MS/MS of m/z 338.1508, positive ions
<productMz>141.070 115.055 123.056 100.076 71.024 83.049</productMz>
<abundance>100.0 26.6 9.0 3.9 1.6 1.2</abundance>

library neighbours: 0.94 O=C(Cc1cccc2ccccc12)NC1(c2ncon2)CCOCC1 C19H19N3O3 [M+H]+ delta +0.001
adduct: [M+H]+
candidate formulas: C16H26ClF2NS (-2.2 ppm), C19H19N3O3 (+2.6 ppm), C14H17F2N7O (-8.1 ppm); 49 CHNOPSFCl formulas within 10 ppm
formula: C19H19N3O3
smiles: O=C(Cc1ccc2ccccc2c1)NC1(c2ncon2)CCOCC1
instrument: Bruker timsTOF Pro 2
collision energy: 60 eV
ccs: 175.3
